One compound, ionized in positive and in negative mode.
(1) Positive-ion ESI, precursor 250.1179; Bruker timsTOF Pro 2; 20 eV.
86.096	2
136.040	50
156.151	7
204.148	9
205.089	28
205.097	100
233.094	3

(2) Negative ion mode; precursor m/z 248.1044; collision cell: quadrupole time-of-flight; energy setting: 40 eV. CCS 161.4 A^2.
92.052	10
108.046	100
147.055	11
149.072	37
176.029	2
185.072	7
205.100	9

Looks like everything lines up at 249.1106 from 250.1179 as [M+H]+; 249.1117 from 248.1044 as [M-H]- neutral.
FORMULA: C12H15N3O3
FRAGMENTS: from the [M-H]- precursor, 205.100 C11H13N2O2-; 149.072 C8H9N2O-; 147.055 C8H7N2O-; 108.046 C6H6NO-; 92.052 C6H6N-
SMILES: Cc1cc(C(=O)N2CCCC2C(N)=O)cc(O)n1
NAME: (2S)-1-(2-hydroxy-6-methylpyridine-4-carbonyl)pyrrolidine-2-carboxamide
